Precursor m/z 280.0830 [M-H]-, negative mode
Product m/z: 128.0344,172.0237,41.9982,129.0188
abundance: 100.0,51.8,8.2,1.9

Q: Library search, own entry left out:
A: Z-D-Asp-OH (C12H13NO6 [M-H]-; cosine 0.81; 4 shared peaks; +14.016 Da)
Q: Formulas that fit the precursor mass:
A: C13H15NO6 (+1.2 ppm), C14H19NOS2 (-1.9 ppm), C7H16FN7S2 (+3.6 ppm); 11 CHNOPSFCl formulas within 5 ppm
Q: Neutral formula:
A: C13H15NO6
Q: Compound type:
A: Carboxylic acids and derivatives / Amino acids, peptides, and analogues
Q: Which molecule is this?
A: N-[(Benzyloxy)carbonyl]glutamic acid
Q: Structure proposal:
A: O(Cc1ccccc1)C(=O)NC(CCC(=O)O)C(=O)O
Q: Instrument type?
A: Orbitrap ID-X, MSn scans merged into one pseudo-MS2
Q: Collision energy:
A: NCE 15/20/40/60 merged
